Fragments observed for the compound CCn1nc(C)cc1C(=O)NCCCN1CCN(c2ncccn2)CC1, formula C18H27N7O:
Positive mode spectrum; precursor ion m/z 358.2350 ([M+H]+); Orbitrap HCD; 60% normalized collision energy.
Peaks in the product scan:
109.039 ... 14 (C5H5N2O+); 111.092 ... 3 (C6H11N2+); 122.071 ... 16 (C6H8N3+); 127.050 ... 9; 137.071 ... 100 (C7H9N2O+); 148.087 ... 3 (C8H10N3+); 166.097 ... 5 (C8H12N3O+); 194.129 ... 6 (C10H16N3O+)
